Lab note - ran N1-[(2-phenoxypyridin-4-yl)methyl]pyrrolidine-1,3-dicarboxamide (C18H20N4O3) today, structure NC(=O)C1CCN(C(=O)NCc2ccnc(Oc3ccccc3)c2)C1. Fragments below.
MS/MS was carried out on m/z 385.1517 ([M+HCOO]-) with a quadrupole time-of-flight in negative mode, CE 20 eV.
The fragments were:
339.1463 = 100 [C18H19N4O3-]
225.0670 = 93 [C13H9N2O2-]
113.0721 = 34 [C5H9N2O-]
242.0939 = 4 [C13H12N3O2-]
